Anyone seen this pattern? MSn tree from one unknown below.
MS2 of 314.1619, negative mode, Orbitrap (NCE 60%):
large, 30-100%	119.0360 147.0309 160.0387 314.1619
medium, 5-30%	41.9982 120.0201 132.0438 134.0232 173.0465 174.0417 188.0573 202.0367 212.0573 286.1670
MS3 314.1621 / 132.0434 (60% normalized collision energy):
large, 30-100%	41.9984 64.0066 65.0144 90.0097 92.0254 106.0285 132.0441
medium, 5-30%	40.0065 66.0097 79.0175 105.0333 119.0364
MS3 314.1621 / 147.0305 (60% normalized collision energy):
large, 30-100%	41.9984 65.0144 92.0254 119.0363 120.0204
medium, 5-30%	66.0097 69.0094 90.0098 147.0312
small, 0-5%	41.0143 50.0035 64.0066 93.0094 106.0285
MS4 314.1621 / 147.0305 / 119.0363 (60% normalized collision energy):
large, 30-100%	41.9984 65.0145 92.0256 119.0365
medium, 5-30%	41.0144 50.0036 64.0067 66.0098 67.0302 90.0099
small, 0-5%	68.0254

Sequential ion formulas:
C16H20N5O2-, minus C10H16NO2 gives C6H4N4-
C16H20N5O2-, minus C10H17NO gives C6H3N4O-, minus CO gives C5H3N4-
ADDUCT	[M-H]-
FORMULA	C16H21N5O2
SMILES	CC(C)(C)C1CCN(C(=O)c2nc3cncnc3[nH]c2=O)CC1
